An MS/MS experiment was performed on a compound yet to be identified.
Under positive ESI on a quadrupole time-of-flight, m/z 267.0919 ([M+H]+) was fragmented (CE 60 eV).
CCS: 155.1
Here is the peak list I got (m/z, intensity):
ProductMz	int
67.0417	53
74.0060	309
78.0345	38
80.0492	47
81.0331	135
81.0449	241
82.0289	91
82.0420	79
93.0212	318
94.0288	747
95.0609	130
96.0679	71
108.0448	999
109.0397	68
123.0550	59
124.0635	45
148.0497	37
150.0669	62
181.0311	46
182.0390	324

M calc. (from [M+H]+): 267.0919 - 1.0073 = 266.0846 Da
Taking C11H14N4O2S from the 26 candidates at 10 ppm (+3.3 ppm error, RDBE 7).
Going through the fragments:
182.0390 C7H8N3OS+, loss of C4H7NO
150.0669 C7H8N3O+, loss of C4H7NOS
148.0497 C7H6N3O+, loss of C4H9NOS
74.0060 C2H4NS+, loss of C9H11N3O2
67.0417 C4H5N+, loss of C7H10N3O2S
Matched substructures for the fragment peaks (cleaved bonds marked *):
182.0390 *Sc1nnc(-c2ccco2)n1C
150.0669 *c1nnc(-c2ccco2)n1C
148.0497 *c1nnc(-c2ccco2)n1C
In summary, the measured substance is CCC(Sc1nnc(-c2ccco2)n1C)C(N)=O, of composition C11H14N4O2S.
